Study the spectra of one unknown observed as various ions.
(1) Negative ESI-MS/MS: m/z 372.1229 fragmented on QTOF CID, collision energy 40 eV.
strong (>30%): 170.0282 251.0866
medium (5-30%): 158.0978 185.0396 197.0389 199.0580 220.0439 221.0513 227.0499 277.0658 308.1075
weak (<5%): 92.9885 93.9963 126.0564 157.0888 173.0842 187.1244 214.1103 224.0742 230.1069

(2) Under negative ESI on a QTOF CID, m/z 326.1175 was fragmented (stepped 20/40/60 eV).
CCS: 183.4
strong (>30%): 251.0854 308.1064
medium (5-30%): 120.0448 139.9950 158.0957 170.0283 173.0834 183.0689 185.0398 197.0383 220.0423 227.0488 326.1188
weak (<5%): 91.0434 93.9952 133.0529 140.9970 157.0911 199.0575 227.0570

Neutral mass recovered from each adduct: 327.1247 from 372.1229 as [M+HCOO]-, 327.1248 from 326.1175 as [M-H]-.
{"formula": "C14H21N3O4S", "fragments": "from the [M-H]- precursor, 308.1064 C14H18N3O3S-, 251.0854 C12H15N2O2S-, 227.0488 C9H11N2O3S-, 220.0423 C11H10NO2S-, 170.0283 C7H8NO2S-", "smiles": "c1(S(=O)(=O)NC)ccc(N2CC(O)C(CC(=O)NC)C2)cc1"}
